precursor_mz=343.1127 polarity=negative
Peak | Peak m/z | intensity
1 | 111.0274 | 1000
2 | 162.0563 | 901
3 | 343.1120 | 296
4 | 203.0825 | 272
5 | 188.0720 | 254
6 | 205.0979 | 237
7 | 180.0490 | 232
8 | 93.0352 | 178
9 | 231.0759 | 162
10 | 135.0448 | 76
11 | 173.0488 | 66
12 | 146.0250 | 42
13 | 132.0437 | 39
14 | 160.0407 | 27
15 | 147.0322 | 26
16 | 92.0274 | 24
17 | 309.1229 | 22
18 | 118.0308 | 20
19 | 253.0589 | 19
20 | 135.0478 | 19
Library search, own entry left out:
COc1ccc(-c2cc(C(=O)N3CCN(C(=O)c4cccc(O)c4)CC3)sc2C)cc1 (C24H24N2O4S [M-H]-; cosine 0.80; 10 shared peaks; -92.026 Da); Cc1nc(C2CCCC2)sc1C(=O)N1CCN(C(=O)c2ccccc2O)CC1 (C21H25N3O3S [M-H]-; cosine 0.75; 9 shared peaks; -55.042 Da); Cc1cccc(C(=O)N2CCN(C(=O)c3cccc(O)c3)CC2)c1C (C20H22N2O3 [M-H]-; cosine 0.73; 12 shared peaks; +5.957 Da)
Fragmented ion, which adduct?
[M-H]-
Anyone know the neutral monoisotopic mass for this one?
344.1195
Formula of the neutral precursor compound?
C18H20N2O3S
Major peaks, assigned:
203.0825 C11H11N2O2-, 162.0563 C9H8NO2-, 111.0274 C6H7S-
What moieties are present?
amide, phenol, benzene ring, piperazine, thiophene
Elucidated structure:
c1(C(=O)N2CCN(C(=O)c3cccc(O)c3)CC2)ccc(CC)s1
Which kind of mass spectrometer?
Bruker timsTOF Pro 2
Collision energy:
40 eV
CCS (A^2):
195.0
